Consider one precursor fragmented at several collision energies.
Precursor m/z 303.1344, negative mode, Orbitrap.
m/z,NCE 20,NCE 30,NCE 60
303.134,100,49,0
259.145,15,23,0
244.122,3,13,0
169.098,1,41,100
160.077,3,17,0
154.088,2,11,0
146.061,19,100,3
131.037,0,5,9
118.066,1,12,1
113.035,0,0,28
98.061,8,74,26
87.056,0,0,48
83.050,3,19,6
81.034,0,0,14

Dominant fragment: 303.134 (C16H19N2O4-) at low energy, 169.098 (C8H13N2O2-) at high energy.
{"adduct": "[M-H]-", "fragments": "259.145 C15H19N2O2-; 244.122 C14H16N2O2-; 169.098 C8H13N2O2-; 160.077 C10H10NO-; 154.088 C8H12NO2-; 146.061 C9H8NO-; 118.066 C8H8N-; 113.035 C4H5N2O2-", "formula": "C16H20N2O4", "smiles": "CN(Cc1ccc(C(=O)O)cc1)C(=O)CN1CCCCC1=O"}
